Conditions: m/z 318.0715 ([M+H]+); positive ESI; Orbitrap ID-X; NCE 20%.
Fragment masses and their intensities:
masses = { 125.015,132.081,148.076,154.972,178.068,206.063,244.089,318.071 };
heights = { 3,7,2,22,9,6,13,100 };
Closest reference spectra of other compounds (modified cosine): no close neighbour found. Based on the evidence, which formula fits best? C17H16ClNOS. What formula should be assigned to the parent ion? C17H17ClNOS+. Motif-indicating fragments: 125.015 = chlorobenzyl. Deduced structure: C1SC(c2ccccc2Cl)N(c2cc(C)cc(C)c2)C1=O. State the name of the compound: 2-(2-chlorophenyl)-3-(3,5-dimethylphenyl)-1,3-thiazolidin-4-one.
